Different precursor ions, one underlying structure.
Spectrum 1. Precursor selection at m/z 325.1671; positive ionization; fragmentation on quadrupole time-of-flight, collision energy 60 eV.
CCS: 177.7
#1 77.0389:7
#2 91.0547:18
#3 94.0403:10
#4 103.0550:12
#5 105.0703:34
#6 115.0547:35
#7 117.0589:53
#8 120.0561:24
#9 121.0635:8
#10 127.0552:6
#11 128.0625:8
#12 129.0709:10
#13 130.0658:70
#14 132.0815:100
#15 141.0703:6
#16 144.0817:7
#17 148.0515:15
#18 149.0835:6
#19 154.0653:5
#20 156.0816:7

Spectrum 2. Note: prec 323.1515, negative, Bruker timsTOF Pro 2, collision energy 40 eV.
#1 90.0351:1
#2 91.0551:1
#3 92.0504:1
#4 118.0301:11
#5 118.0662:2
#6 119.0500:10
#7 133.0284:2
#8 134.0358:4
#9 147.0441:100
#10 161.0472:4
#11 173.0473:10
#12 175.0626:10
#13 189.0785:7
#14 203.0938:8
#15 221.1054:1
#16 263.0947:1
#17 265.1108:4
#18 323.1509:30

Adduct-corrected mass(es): 324.1598 from 325.1671 as [M+H]+, 324.1588 from 323.1515 as [M-H]-.
FORMULA	C18H20N4O2
FRAGMENTS	from the [M-H]- precursor, 203.0938 C10H11N4O-, 189.0785 C9H9N4O-, 175.0626 C8H7N4O-, 173.0473 C8H5N4O-, 119.0500 C8H7O-
SMILES	O=c1cc(CN2CCCOC(c3ccccc3)C2)[nH]c2ccnn12
